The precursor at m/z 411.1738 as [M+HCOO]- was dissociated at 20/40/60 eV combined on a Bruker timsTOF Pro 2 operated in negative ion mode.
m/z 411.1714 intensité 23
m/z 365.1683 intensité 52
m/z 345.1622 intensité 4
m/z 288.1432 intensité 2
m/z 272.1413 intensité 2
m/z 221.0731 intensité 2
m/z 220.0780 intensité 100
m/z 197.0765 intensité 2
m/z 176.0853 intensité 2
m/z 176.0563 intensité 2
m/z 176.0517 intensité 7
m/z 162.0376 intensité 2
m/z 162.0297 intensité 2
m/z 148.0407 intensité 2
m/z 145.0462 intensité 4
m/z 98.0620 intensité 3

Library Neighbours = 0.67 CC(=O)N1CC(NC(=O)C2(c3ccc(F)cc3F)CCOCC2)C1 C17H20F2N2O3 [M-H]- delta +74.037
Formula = C19H24F2N2O3
Neutral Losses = CH2O2 (formic acid from the adduct) to 365.1683
Groups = amide; benzene ring; piperidine; aryl fluoride
Smiles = CNC(=O)C1CCN(C(=O)C2(c3ccc(F)cc3F)CCOCC2)CC1
